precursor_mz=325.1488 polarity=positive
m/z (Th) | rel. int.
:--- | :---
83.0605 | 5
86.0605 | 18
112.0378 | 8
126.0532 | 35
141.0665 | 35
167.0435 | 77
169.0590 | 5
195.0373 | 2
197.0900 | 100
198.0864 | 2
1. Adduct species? [M+H]+
2. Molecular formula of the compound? C12H19F3N4O3
3. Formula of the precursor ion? C12H20F3N4O3+
4. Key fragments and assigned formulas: 197.0900 C7H12F3N2O+; 169.0590 C5H8F3N2O+; 167.0435 C5H6F3N2O+; 126.0532 C4H7F3N+; 112.0378 C3H5F3N+; 86.0605 C4H8NO+; 83.0605 C4H7N2+
5. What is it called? 2-({2-[(cyclopropylcarbamoyl)amino]-2-oxoethyl}(2,2,2-trifluoroethyl)amino)-N,N-dimethylacetamide
6. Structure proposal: CN(C)C(=O)CN(CC(=O)NC(=O)NC1CC1)CC(F)(F)F
7. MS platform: Bruker timsTOF Pro 2
8. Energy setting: 40 eV
9. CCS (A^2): 165.6
